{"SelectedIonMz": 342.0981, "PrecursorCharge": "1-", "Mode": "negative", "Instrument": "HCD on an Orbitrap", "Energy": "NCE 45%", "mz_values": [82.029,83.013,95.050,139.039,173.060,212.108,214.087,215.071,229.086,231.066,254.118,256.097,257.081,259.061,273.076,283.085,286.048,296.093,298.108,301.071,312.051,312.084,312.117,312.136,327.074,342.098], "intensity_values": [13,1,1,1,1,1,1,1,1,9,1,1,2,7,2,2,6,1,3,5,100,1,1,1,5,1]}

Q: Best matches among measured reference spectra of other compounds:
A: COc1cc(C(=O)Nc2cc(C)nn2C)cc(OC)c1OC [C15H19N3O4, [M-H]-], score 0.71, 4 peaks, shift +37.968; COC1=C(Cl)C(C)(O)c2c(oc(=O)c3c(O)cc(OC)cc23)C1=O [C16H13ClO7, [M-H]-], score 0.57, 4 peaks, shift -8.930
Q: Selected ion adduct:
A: [M-H]-
Q: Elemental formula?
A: C18H17NO6
Q: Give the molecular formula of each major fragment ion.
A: 327.074 C17H13NO6-; 312.051 C16H10NO6-; 286.048 C15H10O6-; 259.061 C14H11O5-; 231.066 C13H11O4-; 82.029 C4H4NO-
Q: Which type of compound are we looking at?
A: Benzenoids > Benzene and substituted derivatives
Q: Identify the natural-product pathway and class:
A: Polyketides; Aromatic polyketides; Usnic acid and derivatives
Q: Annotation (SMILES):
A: CC(=O)c1c(O)c(C)c(O)c2c1OC1=CC(=O)C(=C(C)N)C(=O)C12C
Q: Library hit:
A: Usenamine A
